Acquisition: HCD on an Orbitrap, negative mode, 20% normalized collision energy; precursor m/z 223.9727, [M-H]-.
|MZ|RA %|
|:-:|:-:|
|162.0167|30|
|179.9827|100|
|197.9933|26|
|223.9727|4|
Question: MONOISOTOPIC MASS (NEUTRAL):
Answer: 224.9804
Question: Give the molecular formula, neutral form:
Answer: C7H3ClF3NO2
Question: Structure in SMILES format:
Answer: O=C(O)c1ncc(C(F)(F)F)cc1Cl
